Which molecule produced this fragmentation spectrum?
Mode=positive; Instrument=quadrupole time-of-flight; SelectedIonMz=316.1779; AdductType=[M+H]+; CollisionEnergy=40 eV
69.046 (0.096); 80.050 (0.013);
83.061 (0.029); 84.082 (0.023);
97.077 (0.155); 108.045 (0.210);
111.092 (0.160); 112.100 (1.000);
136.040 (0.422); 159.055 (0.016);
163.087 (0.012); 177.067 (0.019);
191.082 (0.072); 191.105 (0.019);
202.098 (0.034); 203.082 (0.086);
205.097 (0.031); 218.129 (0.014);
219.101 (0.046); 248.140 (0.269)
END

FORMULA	C16H21N5O2
SMILES	CCN1CCN(C(=O)c2cc(C)nc(O)c2)CC1c1ncc[nH]1
